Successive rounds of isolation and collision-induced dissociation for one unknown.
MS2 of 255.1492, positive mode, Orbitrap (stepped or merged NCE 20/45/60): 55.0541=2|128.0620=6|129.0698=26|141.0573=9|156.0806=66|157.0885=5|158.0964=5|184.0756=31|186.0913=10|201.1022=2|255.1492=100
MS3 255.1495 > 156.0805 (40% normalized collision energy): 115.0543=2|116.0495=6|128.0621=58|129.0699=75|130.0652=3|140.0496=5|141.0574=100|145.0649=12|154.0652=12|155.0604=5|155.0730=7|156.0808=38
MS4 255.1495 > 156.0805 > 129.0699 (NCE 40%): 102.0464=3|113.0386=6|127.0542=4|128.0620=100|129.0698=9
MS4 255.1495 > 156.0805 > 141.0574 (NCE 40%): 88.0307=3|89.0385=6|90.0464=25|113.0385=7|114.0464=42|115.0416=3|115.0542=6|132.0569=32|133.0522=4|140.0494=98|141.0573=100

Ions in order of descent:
C16H19N2O+ -(C5H9NO)-> C11H10N+ -(CHN)-> C10H9+
C16H19N2O+ -(C5H9NO)-> C11H10N+ -(CH3)-> C10H7N+
By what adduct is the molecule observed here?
[M+H]+
Best-fit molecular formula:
C16H18N2O
Any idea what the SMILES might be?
Cc1ccc2nc(C)c(C(=O)NCC3CC3)cc2c1
